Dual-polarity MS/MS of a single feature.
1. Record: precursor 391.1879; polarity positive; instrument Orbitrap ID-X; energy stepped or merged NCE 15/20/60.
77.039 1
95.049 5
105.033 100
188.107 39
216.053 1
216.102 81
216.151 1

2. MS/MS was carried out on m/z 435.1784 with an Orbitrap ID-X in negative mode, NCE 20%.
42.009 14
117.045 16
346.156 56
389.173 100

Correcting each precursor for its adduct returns 390.1806 from 391.1879 as [M+H]+; 390.1802 from 435.1784 as [M+HCOO]-.
1. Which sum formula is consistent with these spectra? C21H22N6O2
2. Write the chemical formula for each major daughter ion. from the [M+H]+ precursor, 216.102 C13H14NO2+; 188.107 C12H14NO+; 105.033 C7H5O+; 95.049 C6H7O+
3. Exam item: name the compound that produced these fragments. 1-benzoyl-N-[(1-phenyl-1H-1,2,3,4-tetrazol-5-yl)methyl]piperidine-2-carboxamide
4. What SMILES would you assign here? O=C(NCc1nnnn1-c1ccccc1)C1CCCCN1C(=O)c1ccccc1
